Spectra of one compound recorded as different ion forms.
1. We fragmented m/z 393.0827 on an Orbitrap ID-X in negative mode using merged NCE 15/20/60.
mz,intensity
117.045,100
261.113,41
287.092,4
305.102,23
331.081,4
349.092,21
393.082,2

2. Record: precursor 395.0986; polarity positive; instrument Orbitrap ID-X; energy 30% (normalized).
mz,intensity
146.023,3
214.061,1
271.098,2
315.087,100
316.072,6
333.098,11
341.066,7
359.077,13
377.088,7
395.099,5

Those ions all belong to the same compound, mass 394.0900 from 393.0827 as [M-H]-, 394.0913 from 395.0986 as [M+H]+.
formula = C19H14N4O6
fragments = from the [M-H]- precursor, 349.092 C18H13N4O4-, 331.081 C18H11N4O3-, 305.102 C17H13N4O2-, 287.092 C17H11N4O-, 261.113 C16H13N4-
smiles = O=C(O)c1cc(Nc2ccccc2C(=O)O)nc(Nc2ccccc2C(=O)O)n1
